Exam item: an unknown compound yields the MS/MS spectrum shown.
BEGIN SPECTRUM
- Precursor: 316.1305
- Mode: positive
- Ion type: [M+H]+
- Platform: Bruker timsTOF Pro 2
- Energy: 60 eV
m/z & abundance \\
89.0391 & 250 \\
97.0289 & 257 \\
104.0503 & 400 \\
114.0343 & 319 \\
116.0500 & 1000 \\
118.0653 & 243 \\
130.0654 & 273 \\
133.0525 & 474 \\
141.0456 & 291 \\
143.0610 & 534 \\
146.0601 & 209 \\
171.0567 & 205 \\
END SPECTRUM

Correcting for [M+H]+, the parent compound comes out at 316.1305 - 1.0073 = 315.1232 Da.
Of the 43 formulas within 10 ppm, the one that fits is C16H17N3O4 (+4.2 ppm, RDBE 10).
Fragment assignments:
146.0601 C9H8NO+, loss of C7H10N2O3
133.0525 C8H7NO+, loss of C8H11N2O3
130.0654 C9H8N+, loss of C7H10N2O4
118.0653 C8H8N+, loss of C8H10N2O4
116.0500 C8H6N+, loss of C8H12N2O4
114.0343 C8H4N+, loss of C8H14N2O4
104.0503 C7H6N+, loss of C9H12N2O4
Identity: 5-{[5-(3-methoxyoxolan-3-yl)-1,3,4-oxadiazol-2-yl]methoxy}-1H-indole, C16H17N3O4, structure COC1(c2nnc(COc3ccc4[nH]ccc4c3)o2)CCOC1.
